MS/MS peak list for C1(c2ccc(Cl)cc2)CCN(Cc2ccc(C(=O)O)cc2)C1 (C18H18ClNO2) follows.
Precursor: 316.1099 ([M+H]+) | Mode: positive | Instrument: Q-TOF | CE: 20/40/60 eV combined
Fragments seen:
77.0396 : 14
79.0553 : 4
107.0498 : 82
128.0625 : 2
135.0447 : 86
164.0715 : 4
180.0582 : 12
316.1107 : 100
CCS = 182.2
